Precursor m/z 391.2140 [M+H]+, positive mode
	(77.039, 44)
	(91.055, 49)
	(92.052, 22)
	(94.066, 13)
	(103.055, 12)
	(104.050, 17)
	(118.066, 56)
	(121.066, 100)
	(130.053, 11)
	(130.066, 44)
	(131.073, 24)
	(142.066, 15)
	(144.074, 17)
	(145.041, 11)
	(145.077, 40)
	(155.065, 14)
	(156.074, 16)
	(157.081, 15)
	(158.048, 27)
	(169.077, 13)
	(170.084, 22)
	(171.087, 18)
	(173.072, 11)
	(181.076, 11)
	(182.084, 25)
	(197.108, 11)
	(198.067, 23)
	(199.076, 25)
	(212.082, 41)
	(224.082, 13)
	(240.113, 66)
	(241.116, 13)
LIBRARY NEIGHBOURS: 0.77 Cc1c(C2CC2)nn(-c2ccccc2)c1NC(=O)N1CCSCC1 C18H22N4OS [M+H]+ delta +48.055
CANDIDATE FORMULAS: C23H26N4O2 (+2.9 ppm), C16H23FN10O (+6.9 ppm), C15H33F2N2O5P (-7.2 ppm), C18H34F4S2 (+7.5 ppm), C17H31FN4O3S (-8.6 ppm); 76 CHNOPSFCl formulas within 10 ppm
FORMULA: C23H26N4O2
PRECURSOR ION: C23H27N4O2+
DIAGNOSTIC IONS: 91.055 = benzyl/tropylium; 77.039 = phenyl
GROUPS: methoxy, urea, benzene ring, pyrazole
SMILES: COc1cccc(CN(C)C(=O)Nc2c(C)c(C3CC3)nn2-c2ccccc2)c1
INSTRUMENT: Bruker timsTOF Pro 2
COLLISION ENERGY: 60 eV
CCS: 195.5
